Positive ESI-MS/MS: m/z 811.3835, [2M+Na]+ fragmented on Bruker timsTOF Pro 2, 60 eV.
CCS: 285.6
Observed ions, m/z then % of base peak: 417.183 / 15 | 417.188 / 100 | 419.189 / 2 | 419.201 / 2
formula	C20H25F3N4O
